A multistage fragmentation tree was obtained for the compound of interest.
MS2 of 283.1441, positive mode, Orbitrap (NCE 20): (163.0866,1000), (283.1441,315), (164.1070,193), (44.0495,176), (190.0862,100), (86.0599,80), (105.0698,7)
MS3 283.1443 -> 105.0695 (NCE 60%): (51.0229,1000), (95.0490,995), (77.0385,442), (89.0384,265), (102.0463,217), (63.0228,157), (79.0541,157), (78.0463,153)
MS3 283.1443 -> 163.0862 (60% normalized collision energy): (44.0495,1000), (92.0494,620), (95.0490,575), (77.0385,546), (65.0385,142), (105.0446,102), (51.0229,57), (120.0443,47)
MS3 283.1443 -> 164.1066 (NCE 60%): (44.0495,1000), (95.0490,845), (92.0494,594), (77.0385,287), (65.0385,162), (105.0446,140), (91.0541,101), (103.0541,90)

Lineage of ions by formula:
C17H19N2O2+ -(C9H10N2O2)-> C8H9+
C17H19N2O2+ -(C8H8O)-> C9H11N2O+
C17H19N2O2+ -(C7H5NO)-> C10H14NO+
How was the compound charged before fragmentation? [M+H]+. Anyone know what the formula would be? C17H18N2O2. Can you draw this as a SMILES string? O=C(Nc1ccccc1)N1CCOCC1c1ccccc1.
